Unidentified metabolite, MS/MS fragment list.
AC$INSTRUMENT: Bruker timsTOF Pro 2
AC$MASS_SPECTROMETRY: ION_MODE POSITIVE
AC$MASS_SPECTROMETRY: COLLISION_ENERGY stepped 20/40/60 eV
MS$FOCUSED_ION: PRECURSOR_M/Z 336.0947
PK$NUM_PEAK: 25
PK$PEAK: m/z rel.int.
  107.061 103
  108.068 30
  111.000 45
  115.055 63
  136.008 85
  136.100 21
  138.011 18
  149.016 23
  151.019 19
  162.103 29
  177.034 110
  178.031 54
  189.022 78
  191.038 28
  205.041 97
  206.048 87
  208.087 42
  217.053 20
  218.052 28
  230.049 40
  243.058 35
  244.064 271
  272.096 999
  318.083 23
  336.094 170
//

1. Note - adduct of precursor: [M+H]+
2. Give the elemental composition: C16H18ClN3OS
3. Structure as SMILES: CS(=O)C1(CNc2ccc(-c3ccccc3Cl)nn2)CCC1
4. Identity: 6-(2-chlorophenyl)-N-[(1-methanesulfinylcyclobutyl)methyl]pyridazin-3-amine
